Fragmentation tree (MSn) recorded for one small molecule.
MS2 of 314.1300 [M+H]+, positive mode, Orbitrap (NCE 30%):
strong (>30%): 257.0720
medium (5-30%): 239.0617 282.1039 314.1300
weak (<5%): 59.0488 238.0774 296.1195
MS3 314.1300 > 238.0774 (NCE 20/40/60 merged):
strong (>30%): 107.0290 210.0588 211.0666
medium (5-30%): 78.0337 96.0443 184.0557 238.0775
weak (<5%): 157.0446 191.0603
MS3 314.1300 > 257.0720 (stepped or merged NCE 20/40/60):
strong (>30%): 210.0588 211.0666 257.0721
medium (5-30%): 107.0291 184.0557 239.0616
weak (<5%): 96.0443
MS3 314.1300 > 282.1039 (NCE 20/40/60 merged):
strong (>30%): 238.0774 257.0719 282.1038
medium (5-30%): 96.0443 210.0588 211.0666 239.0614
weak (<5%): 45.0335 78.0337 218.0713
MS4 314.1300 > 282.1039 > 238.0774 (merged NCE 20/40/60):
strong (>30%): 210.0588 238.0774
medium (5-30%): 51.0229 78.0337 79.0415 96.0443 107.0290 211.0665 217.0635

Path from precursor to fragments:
C17H17FN3O2+ -(C3H8O2)-> C14H9FN3+
C17H17FN3O2+ -(CH4O)-> C16H13FN3O+ -(C2H4O)-> C14H9FN3+
Question: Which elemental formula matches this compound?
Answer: C17H16FN3O2
Question: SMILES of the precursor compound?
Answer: COCCNC(=O)c1nc2ccccn2c1-c1ccc(F)cc1
